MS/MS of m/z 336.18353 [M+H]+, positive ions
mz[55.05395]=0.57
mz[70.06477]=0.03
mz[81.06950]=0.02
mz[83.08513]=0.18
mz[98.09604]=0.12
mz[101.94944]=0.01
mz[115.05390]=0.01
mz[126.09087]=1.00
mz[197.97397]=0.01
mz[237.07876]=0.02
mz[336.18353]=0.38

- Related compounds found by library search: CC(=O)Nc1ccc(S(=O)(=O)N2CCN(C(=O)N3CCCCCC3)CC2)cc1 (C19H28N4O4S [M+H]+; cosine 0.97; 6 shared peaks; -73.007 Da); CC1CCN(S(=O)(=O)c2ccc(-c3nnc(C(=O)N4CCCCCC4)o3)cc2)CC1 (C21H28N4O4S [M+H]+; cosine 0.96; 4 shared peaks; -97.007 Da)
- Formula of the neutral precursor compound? C18H26ClN3O
- Major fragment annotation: 126.09087 C7H12NO+, 83.08513 C6H11+, 55.05395 C4H7+
- Write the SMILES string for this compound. Cc1ccc(N2CCN(C(=O)N3CCCCCC3)CC2)cc1Cl
- Instrument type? Orbitrap ID-X
- Which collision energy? merged NCE 20/30/60
